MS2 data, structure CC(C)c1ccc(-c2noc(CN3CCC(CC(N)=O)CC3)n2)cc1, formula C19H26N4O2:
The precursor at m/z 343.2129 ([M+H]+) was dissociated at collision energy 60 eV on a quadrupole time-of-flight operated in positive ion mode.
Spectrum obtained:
68.050	4
69.071	18
70.065	18
79.055	9
81.070	21
82.065	4
84.081	11
94.066	4
95.050	10
96.081	22
109.065	8
110.097	22
112.076	100
126.092	19
138.091	6
155.119	28
Ion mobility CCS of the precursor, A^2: 193.9
